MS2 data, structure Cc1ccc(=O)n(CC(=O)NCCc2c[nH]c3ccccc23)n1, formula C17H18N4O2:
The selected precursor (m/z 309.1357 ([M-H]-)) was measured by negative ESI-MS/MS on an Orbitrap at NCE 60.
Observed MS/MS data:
1) mass=41.998 rel_int=100 ion=CNO-
2) mass=68.050 rel_int=3 ion=C4H6N-
3) mass=71.025 rel_int=3
4) mass=82.029 rel_int=5 ion=C4H4NO-
5) mass=94.029 rel_int=3 ion=C5H4NO-
6) mass=95.037 rel_int=73
7) mass=96.045 rel_int=24
8) mass=109.016 rel_int=20
9) mass=123.056 rel_int=17
10) mass=159.092 rel_int=4
